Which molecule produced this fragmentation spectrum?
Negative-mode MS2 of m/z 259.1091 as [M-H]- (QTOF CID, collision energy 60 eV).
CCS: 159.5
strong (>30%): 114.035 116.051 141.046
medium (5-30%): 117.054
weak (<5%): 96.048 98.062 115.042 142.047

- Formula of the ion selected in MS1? C14H15N2O3-
- What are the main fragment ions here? 141.046 C9H5N2-; 116.051 C8H6N-; 114.035 C8H4N-
- Composition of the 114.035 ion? C8H4N-
- Deduce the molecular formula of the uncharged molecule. C14H16N2O3
- Which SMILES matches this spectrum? c1cc(C(=O)NC(C)CCC(=O)O)c2[nH]ccc2c1
- Which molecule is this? 4-[(1H-indol-7-yl)formamido]pentanoic acid
